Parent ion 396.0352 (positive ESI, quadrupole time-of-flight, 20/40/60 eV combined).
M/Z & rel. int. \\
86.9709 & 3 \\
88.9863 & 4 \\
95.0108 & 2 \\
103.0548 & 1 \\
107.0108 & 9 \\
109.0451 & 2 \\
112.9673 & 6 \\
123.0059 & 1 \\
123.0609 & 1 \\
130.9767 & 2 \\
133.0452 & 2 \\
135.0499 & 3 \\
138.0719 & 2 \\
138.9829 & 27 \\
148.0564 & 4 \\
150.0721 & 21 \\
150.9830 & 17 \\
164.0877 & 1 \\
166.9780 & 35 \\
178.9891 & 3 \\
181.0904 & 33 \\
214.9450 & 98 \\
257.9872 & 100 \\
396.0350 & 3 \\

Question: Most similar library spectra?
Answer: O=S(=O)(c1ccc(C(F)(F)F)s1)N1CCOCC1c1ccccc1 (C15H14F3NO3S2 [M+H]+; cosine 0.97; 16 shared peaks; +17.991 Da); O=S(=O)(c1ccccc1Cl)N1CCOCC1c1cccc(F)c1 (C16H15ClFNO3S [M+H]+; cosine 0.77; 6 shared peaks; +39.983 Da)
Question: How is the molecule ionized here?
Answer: [M+H]+
Question: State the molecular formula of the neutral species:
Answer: C15H13F4NO3S2
Question: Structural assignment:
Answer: O=S(=O)(c1ccc(C(F)(F)F)s1)N1CCOCC1c1cccc(F)c1
